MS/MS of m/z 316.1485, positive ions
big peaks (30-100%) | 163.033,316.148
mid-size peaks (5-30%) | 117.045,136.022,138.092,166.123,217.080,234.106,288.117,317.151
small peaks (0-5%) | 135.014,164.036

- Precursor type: [M+H]+
- Candidate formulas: C17H21N3OS (+2.2 ppm), C9H25N5O3S2 (+4.3 ppm), C14H19F2N3O3 (+5.6 ppm), C11H24Cl2FN5 (+6.2 ppm), C10H26N3O4PS (+9.7 ppm); 36 CHNOPSFCl formulas within 10 ppm
- Neutral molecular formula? C17H21N3OS
- Candidate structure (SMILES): O=C(NC1CCN(c2snc3ccccc23)CC1)C1CCC1
- Structure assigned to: N-[1-(2,1-benzothiazol-3-yl)piperidin-4-yl]cyclobutanecarboxamide
- Which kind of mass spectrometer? Bruker timsTOF Pro 2
- Energy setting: stepped 20/40/60 eV
- CCS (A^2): 177.8
